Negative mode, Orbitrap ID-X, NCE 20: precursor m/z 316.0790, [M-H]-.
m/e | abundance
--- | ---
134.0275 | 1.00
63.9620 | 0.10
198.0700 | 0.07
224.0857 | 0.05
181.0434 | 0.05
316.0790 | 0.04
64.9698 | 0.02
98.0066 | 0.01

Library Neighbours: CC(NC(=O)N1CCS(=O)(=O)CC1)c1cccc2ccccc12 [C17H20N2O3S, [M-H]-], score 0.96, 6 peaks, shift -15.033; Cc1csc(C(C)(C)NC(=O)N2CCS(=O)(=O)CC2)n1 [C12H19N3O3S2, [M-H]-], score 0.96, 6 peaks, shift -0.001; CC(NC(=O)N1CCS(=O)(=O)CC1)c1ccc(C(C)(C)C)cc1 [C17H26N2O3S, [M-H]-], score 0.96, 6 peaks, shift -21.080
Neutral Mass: 317.0868
Candidate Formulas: C10H21FNO5PS (+0.2 ppm), C12H19N3O3S2 (-1.6 ppm), C12H14ClF2N5O (+2.5 ppm), C10H10F3N7O2 (+4.6 ppm); 31 CHNOPSFCl formulas within 5 ppm
Formula: C12H19N3O3S2
Smiles: CCC(NC(=O)N1CCS(=O)(=O)CC1)c1nc(C)cs1
